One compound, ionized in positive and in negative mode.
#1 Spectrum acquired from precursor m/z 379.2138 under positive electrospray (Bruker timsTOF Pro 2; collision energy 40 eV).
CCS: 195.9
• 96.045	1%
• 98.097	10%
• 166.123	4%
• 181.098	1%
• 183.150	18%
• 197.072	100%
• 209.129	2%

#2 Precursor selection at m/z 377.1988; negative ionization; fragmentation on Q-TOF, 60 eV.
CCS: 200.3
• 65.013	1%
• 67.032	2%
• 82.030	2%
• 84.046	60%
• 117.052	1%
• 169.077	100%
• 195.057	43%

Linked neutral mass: 378.2065 from 379.2138 as [M+H]+; 378.2061 from 377.1988 as [M-H]-
Question: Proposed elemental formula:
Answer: C22H26N4O2
Question: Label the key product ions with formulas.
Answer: from the [M+H]+ precursor, 197.072 C12H9N2O+; 183.150 C10H19N2O+; 166.123 C10H16NO+; 98.097 C6H12N+
Question: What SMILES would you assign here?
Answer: O=C(Nc1ccnc(-c2ccccc2)c1)N1CCCC(N2CCCC2=O)CC1
